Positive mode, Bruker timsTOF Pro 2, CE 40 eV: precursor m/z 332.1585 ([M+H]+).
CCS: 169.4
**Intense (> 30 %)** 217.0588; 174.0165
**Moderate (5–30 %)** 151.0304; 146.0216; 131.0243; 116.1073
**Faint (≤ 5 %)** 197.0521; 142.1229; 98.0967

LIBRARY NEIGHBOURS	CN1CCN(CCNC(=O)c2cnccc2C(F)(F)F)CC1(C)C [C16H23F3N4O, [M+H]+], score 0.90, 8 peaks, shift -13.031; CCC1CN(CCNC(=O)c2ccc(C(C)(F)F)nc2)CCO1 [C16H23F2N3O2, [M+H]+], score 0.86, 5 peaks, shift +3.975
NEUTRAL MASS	331.1508
CANDIDATE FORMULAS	C10H26N3O7P (+1.2 ppm), C15H20F3N3O2 (+1.4 ppm), C13H25F3NO3P (-3.6 ppm), C11H27FN3O3PS (+5.3 ppm); 43 CHNOPSFCl formulas within 10 ppm
FORMULA	C15H20F3N3O2
SMILES	N(CCN1CCOC(C)(C)C1)C(=O)c1cnccc1C(F)(F)F
